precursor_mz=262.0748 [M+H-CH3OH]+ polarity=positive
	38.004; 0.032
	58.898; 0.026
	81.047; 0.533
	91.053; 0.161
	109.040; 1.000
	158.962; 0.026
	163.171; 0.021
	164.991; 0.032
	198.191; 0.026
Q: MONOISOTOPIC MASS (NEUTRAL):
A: 293.0931
Q: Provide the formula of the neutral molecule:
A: C14H16ClN3O2
Q: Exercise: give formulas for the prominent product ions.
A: 109.040 C5H5N2O+; 91.053 C7H7+; 38.004 C2N+
Q: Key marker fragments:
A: 91.053 = benzyl/tropylium
Q: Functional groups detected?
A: amide, methoxy, benzene ring, imidazole, aryl chloride
Q: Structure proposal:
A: COC(CNC(=O)c1cn(C)cn1)c1ccc(Cl)cc1
Q: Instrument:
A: Bruker timsTOF Pro 2
Q: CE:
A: 60 eV
Q: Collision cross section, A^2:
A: 168.3
